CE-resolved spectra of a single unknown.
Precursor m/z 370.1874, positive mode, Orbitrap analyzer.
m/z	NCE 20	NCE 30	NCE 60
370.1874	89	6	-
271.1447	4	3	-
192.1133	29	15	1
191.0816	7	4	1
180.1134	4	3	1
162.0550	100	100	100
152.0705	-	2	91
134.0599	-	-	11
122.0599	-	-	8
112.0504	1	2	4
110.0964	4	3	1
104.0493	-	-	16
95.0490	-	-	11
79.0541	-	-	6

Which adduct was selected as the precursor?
[M+H]+
Molecular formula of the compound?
C19H23N5O3
Molecular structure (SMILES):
Cn1c(C2C(C3CC3)CCN2C(=O)c2cnc3c(c2)CCOC3)n[nH]c1=O
